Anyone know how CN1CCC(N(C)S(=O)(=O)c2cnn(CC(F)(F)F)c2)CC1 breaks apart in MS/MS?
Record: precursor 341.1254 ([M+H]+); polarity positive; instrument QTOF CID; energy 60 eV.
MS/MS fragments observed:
70.0660		15
82.0661		11
83.0737		6
96.0814		15
98.0975		100
110.0219		5
